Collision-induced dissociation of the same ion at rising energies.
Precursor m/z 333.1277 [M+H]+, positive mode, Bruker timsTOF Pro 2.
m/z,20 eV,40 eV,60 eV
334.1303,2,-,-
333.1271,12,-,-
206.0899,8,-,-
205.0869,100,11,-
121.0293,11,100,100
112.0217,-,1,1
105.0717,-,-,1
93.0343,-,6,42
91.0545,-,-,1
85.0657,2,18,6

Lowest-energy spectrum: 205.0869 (C12H13O3+) on top. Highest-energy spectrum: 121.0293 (C7H5O2+) on top.
What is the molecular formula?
C17H20N2O3S
Output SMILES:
c1(C(=O)NCc2nc(C)cs2)ccc(OCC2CCCO2)cc1
